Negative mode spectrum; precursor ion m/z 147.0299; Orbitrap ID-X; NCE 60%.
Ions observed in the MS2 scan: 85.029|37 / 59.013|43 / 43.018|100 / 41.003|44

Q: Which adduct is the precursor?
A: [M-H]-
Q: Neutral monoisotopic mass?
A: 148.0372
Q: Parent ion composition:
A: C5H7O5-
Q: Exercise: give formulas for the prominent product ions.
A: 59.013 C2H3O2-; 43.018 C2H3O-; 41.003 C2HO-
Q: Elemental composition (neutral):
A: C5H8O5
Q: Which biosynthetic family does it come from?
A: Fatty acids / Fatty Acids and Conjugates / Dicarboxylic acids
Q: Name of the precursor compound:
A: 3-HYDROXYGLUTARIC ACID
Q: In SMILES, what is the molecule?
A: O=C(O)CC(O)CC(=O)O
Q: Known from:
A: Homo sapiens
